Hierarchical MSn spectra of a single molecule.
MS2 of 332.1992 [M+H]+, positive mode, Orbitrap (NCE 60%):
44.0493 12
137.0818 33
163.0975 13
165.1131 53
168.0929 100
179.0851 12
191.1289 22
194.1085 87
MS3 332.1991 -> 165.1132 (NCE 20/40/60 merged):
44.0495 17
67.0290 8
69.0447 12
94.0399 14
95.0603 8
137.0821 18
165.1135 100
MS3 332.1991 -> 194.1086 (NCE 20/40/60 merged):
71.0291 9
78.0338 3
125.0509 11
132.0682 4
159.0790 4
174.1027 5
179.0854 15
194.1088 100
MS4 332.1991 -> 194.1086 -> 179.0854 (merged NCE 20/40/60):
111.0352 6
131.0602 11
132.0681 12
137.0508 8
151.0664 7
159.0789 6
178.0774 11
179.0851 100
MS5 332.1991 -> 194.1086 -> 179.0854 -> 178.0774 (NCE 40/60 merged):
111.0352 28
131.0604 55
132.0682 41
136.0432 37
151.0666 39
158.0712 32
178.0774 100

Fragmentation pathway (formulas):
C16H23FN7+ -(C8H10FN3)-> C8H13N4+
C16H23FN7+ -(C6H10N4)-> C10H13FN3+ -(CH3)-> C9H10FN3+ -(H)-> C9H9FN3+
Proposed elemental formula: C16H22FN7. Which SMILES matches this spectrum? CCNc1nccc(N2CCN(c3ncnc(CC)c3F)CC2)n1.
